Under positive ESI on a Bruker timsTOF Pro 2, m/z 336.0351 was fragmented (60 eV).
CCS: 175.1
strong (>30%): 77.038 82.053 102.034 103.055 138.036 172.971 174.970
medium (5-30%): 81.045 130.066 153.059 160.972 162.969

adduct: [M+H]+
formula: C14H14BrN3O2
groups: alcohol, nitrile, benzene ring, pyrazole, aryl bromide
smiles: c1(C)nn(CC(O)COc2ccc(C#N)cc2)cc1Br
name: 4-[3-(4-bromo-3-methyl-1H-pyrazol-1-yl)-2-hydroxypropoxy]benzonitrile
